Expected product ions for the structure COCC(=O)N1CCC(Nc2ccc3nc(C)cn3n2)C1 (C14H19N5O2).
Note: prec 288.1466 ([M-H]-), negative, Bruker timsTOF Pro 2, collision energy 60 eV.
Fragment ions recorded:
+++ above 30% of base peak: 132.0568 147.0680
++ 5-30%: 72.0461 92.0255 93.0460 105.0459 107.0616 119.0565 130.0411 131.0489 144.0549
+ below 5%: 105.0525 171.0750 173.0837
